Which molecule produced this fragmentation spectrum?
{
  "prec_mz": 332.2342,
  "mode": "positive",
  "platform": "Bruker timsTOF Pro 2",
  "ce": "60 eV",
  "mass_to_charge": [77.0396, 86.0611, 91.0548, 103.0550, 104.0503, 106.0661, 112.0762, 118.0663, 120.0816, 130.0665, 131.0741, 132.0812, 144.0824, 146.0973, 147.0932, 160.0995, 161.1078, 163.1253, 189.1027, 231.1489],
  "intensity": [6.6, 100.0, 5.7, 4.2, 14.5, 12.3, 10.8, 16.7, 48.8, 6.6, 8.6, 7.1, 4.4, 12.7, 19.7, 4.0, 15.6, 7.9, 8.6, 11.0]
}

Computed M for [M+H]+: 332.2342 - 1.0073 = 331.2269
With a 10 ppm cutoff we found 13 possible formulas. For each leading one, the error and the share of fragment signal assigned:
C17H34NO3P -2.1 ppm, 44%
C18H34ClNO2 -2.7 ppm, 42%
C19H29N3O2 +2.9 ppm, 100%
C12H26FN9O +7.5 ppm, 70%
C24H29N -9.3 ppm, 45%
best_formula=C19H29N3O2 ppm_error=+2.9 rdbe=7
Annotated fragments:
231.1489 C14H19N2O+, loss of C5H11NO
161.1078 C10H13N2+, loss of C9H17NO2
147.0932 C9H11N2+, loss of C10H19NO2
146.0973 C10H12N+, loss of C9H18N2O2
120.0816 C8H10N+, loss of C11H20N2O2
118.0663 C8H8N+, loss of C11H22N2O2
106.0661 C7H8N+, loss of C12H22N2O2
104.0503 C7H6N+, loss of C12H24N2O2
86.0611 C4H8NO+, loss of C15H22N2O
For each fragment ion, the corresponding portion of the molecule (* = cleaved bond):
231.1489 *CCCC(=O)N1CCN(c2ccccc2)CC1
161.1078 *N1CCN(c2ccccc2)CC1
146.0973 *CCN(CC*)c1ccccc1
Candidate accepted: CC(C)(C)C(=O)NCCCC(=O)N1CCN(c2ccccc2)CC1, C19H29N3O2.
